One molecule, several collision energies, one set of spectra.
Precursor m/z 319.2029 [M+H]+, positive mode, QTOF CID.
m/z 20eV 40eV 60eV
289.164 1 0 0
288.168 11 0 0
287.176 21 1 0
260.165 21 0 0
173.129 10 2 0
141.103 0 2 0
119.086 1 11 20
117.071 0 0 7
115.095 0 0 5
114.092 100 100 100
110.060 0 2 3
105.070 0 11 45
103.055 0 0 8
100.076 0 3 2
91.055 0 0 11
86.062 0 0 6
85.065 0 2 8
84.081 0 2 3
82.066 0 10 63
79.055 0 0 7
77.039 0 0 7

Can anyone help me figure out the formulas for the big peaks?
287.176 C17H23N2O2+, 260.165 C16H22NO2+, 173.129 C8H17N2O2+, 119.086 C9H11+, 114.092 C6H12NO+, 105.070 C8H9+, 91.055 C7H7+, 82.066 C5H8N+
Molecular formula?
C18H26N2O3
Which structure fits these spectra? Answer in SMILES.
c1(CCC(=O)N2CCCC2(COC)C(=O)NC)ccccc1C
What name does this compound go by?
2-(methoxymethyl)-N-methyl-1-[3-(2-methylphenyl)propanoyl]pyrrolidine-2-carboxamide
